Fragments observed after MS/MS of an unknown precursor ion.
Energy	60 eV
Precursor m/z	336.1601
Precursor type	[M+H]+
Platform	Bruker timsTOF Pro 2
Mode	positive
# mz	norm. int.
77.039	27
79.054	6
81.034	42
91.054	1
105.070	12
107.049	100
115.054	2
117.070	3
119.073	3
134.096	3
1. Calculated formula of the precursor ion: C21H22NO3+
2. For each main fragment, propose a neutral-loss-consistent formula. 117.070 C9H9+, 107.049 C7H7O+, 105.070 C8H9+, 81.034 C5H5O+, 79.054 C6H7+, 77.039 C6H5+
3. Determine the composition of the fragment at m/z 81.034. C5H5O+
4. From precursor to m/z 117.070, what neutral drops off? C12H13NO3
5. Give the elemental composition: C21H21NO3
6. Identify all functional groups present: amide, phenol, benzene ring, furan
7. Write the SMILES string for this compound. Cc1ccc(CC(=O)N(Cc2ccc(O)cc2)Cc2ccco2)cc1
